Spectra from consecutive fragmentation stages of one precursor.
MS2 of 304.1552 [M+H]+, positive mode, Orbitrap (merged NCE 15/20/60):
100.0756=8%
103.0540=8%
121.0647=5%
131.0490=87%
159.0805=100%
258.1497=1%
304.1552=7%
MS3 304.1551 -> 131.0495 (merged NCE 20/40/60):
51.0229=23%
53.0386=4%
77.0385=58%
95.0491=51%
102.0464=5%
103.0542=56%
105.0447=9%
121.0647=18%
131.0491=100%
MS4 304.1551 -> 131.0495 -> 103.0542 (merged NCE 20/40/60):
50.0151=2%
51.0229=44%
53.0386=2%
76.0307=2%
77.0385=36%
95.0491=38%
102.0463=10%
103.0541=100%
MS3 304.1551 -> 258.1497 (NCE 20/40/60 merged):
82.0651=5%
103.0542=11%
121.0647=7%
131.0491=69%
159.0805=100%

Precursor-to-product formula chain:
C17H22NO4+ -(C8H15NO3)-> C9H7O+ -(CO)-> C8H7+
C17H22NO4+ -(CH2O2)-> C16H20NO2+
Suggest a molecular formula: C17H21NO4
Elucidated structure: O=C(NC1(C(=O)O)CCOCC1)c1ccc(C2CCC2)cc1
